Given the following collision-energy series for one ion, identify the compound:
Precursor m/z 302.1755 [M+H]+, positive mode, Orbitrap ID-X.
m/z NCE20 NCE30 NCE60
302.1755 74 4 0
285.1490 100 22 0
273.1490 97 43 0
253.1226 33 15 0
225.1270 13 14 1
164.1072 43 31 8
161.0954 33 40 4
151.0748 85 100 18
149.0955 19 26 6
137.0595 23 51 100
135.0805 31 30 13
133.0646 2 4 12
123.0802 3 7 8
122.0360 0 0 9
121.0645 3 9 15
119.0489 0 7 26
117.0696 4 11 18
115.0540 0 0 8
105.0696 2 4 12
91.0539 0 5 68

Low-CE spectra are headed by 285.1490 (C18H21O3+); high-CE spectra are headed by 137.0595 (C8H9O2+).
From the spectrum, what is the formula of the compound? C18H23NO3. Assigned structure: COC1=CCC2=C(CCNC2Cc2ccc(O)c(OC)c2)C1.
